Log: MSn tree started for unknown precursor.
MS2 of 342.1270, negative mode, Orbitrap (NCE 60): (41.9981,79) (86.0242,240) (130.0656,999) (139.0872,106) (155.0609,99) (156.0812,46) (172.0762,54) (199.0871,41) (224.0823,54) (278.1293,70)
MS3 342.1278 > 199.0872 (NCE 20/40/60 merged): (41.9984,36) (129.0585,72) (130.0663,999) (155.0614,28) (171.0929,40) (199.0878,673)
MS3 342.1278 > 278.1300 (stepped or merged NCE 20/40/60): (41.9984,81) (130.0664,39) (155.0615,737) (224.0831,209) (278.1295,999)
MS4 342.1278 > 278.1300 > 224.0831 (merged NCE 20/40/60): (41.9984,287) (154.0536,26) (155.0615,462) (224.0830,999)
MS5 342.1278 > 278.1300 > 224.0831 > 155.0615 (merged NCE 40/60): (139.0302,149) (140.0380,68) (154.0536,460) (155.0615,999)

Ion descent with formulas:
C18H20N3O2S- -(C6H9NOS)-> C12H11N2O-
C18H20N3O2S- -(CH4OS)-> C17H16N3O- -(C4H6)-> C13H10N3O- -(C3H3NO)-> C10H7N2-
{"adduct": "[M-H]-", "formula": "C18H21N3O2S", "smiles": "Cc1cccc2cc(C(=O)N3CSCC3C(=O)NCC3CC3)[nH]c12"}
